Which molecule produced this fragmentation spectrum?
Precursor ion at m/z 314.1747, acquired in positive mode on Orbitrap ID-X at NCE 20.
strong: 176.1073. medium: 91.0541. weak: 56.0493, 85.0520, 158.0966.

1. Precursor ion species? [M+H]+
2. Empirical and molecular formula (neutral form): C19H23NO3
3. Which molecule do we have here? Reboxetine
4. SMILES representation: c1ccc(OCC)c(OC(c2ccccc2)C2CNCCO2)c1
